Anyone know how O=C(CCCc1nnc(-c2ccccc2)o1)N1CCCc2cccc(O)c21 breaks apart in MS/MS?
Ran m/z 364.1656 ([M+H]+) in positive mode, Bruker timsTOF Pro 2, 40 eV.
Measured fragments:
187.087:100[C11H11N2O+] 215.082:83[C12H11N2O2+] 105.034:22[C7H5O+] 186.093:12[C12H12NO+] 150.092:5[C9H12NO+] 161.071:3[C9H9N2O+] 130.066:2[C9H8N+]
